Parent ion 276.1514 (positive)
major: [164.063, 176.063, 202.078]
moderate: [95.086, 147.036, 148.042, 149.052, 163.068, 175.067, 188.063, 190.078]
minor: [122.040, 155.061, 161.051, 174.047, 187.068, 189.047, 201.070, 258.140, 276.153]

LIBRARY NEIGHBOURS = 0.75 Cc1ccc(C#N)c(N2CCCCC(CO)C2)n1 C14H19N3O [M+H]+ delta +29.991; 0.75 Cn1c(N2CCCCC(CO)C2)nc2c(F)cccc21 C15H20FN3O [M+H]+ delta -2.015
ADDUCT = [M+H]+
FORMULA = C15H18FN3O
FRAGMENTS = 202.078 C11H9FN3+; 190.078 C10H9FN3+; 176.063 C9H7FN3+; 175.067 C10H8FN2+; 164.063 C8H7FN3+
SMILES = CC1(C)CCC(CNc2ncnc3ccc(F)cc23)O1
NAME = N-[(5,5-dimethyloxolan-2-yl)methyl]-6-fluoroquinazolin-4-amine
INSTRUMENT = Bruker timsTOF Pro 2
COLLISION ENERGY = 40 eV
CCS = 164.5
